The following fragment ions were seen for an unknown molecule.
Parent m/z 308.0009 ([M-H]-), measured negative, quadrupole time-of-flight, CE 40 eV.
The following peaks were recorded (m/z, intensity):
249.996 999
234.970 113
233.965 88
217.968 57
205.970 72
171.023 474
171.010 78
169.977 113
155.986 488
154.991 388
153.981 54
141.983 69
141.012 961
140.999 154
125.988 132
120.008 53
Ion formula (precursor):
C10H11ClNO6S-
Q: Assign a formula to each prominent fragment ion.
249.996 C8H9ClNO4S-; 233.965 C7H5ClNO4S-; 217.968 C7H5ClNO3S-; 205.970 C6H5ClNO3S-; 171.023 C8H8ClO2-; 154.991 C7H4ClO2-; 141.012 C7H6ClO-
m/z 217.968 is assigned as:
C7H5ClNO3S-
Which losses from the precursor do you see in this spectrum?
C3H6O2 (C3H6O2 (methyl acetate or propionic acid)) to 233.965
What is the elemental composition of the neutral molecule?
C10H12ClNO6S
Anyone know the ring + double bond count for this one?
5
Functional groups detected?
carboxylic acid; methoxy; sulfonamide; benzene ring; aryl chloride
Structure, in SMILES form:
COc1cc(OC)c(S(=O)(=O)NCC(=O)O)cc1Cl
Which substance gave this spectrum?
2-(5-chloro-2,4-dimethoxybenzenesulfonamido)acetic acid
